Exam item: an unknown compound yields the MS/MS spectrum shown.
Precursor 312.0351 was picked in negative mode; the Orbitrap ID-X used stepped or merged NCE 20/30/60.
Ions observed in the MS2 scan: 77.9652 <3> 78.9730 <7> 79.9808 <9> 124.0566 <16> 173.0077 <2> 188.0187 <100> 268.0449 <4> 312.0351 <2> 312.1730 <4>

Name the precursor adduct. [M-H]-
Q: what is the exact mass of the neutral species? 313.0420
Which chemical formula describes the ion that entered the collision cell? C13H11FNO5S-
Annotated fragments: 268.0449 C12H11FNO3S-; 188.0187 C7H7FNO2S-; 79.9808 H2NO2S-; 78.9730 HNO2S-; 77.9652 NO2S-
Composition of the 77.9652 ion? NO2S-
Annotated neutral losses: CO2 (carbon dioxide) to 268.0449
What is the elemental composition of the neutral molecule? C13H12FNO5S
Unsaturation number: 8
Detected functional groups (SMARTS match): carboxylic acid, sulfonamide, benzene ring, furan, aryl fluoride
Best-matching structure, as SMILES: Cc1cc(F)ccc1S(=O)(=O)NCc1ccc(C(=O)O)o1
